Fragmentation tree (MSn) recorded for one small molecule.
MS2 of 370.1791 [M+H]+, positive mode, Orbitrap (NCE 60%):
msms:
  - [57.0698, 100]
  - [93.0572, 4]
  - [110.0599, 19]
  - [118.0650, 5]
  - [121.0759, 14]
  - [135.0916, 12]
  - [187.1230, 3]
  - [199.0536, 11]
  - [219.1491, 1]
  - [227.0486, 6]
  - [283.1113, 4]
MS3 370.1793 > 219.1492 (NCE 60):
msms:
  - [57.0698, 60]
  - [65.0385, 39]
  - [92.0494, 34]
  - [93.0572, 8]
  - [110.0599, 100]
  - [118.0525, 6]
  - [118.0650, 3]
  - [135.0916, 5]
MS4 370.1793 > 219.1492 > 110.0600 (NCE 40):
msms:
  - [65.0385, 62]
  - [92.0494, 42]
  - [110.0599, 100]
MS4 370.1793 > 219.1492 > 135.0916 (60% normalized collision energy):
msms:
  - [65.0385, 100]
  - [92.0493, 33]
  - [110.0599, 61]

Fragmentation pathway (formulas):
C17H28N3O4S+ -(C4H9NO3S)-> C13H19N2O+ -(C7H11N)-> C6H8NO+
C17H28N3O4S+ -(C4H9NO3S)-> C13H19N2O+ -(C5H8O)-> C8H11N2+
1. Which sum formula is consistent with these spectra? C17H27N3O4S
2. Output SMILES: CC(C)(C)C(=O)N(CCS(=O)(=O)N1CCOCC1)Cc1ccccn1
3. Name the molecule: 2,2-dimethyl-N-[2-(4-morpholinylsulfonyl)ethyl]-N-(2-pyridinylmethyl)propanamide
